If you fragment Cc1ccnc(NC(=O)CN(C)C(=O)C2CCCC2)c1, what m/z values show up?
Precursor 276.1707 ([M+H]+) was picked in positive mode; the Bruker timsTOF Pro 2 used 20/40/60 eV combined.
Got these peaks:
s [above 30% of base peak]: 109.076 [C6H9N2+]; 168.103 [C9H14NO2+]
m [5-30%]: 69.070 [C5H9+]; 92.050 [C6H6N+]; 97.065 [C6H9O+]; 140.108 [C8H14NO+]; 149.071 [C8H9N2O+]; 276.171 [C15H22N3O2+]
